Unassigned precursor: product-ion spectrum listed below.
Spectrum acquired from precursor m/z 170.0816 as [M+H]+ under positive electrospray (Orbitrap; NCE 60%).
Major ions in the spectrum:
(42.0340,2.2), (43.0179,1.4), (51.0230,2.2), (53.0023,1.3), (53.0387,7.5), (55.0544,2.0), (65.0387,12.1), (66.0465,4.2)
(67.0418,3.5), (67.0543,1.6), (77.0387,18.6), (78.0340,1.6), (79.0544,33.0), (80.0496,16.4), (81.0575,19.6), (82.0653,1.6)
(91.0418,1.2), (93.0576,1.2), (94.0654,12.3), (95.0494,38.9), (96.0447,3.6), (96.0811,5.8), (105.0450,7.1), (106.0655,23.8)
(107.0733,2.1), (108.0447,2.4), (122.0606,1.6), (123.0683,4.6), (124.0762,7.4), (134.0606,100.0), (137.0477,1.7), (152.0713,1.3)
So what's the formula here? C8H11NO3
Propose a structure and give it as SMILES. Cc1ncc(CO)c(CO)c1O
So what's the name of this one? pyridoxine
Known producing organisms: Homo sapiens, Escherichia coli
